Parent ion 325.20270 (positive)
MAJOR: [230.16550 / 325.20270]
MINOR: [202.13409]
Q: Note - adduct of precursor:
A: [M+H]+
Q: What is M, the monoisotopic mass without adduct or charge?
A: 324.1950
Q: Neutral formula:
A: C19H24N4O
Q: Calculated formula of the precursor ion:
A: C19H25N4O+
Q: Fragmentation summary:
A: 230.16550 C14H20N3+; 202.13409 C12H16N3+
Q: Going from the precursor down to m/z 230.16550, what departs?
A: C5H5NO
Q: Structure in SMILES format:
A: c1cc(OCC2CCCN(c3cc(C4CCC4)ncn3)C2)ccn1
Q: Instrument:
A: Orbitrap ID-X
Q: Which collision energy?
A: NCE 20%
